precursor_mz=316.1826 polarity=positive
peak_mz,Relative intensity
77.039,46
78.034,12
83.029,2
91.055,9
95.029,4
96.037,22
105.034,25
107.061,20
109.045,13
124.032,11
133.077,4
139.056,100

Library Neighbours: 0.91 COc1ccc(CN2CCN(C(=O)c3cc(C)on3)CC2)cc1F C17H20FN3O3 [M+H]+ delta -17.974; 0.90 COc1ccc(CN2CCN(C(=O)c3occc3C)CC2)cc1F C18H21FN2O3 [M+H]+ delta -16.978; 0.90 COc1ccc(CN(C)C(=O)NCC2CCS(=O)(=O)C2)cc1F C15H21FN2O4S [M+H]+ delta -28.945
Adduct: [M+H]+
Candidate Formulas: C9H25N5O7 (-0.2 ppm), C18H22FN3O (+2.0 ppm), C16H27FNO2P (-3.2 ppm), C17H27ClFNO (-3.8 ppm), C11H19F2N9 (+6.9 ppm); 22 CHNOPSFCl formulas within 10 ppm
Formula: C18H22FN3O
Fragments: 139.056 C8H8FO+, 109.045 C7H6F+, 107.061 C6H7N2+, 105.034 C7H5O+, 96.037 C6H5F+, 91.055 C7H7+, 78.034 C5H4N+, 77.039 C6H5+
Diagnostic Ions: 109.045 = fluorobenzyl, 91.055 = benzyl/tropylium, 77.039 = phenyl
Groups: methoxy, secondary amine, benzene ring, pyridine, piperidine, aryl fluoride
Smiles: COc1ccc(CNC2CCN(c3ccccn3)CC2)cc1F
Instrument: Bruker timsTOF Pro 2
Collision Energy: 60 eV
Ccs: 173.2
